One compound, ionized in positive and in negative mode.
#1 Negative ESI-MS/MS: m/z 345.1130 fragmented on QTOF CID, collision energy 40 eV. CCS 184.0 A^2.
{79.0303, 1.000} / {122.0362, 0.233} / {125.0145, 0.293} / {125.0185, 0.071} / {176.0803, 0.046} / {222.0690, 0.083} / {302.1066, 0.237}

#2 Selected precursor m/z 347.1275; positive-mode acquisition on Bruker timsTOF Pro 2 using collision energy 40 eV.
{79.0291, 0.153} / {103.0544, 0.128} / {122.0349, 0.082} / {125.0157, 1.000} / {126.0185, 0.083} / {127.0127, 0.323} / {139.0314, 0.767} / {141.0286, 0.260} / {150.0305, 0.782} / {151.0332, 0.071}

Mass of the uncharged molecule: 346.1203 from 345.1130 as [M-H]-, 346.1202 from 347.1275 as [M+H]+.
Formula	C17H19ClN4O2
Fragments	from the [M+H]+ precursor, 150.0305 C6H4N3O2+, 125.0157 C7H6Cl+, 122.0349 C5H4N3O+, 79.0291 C4H3N2+
Smiles	CC(C)(CNC(=O)c1nccnc1C(N)=O)Cc1cccc(Cl)c1
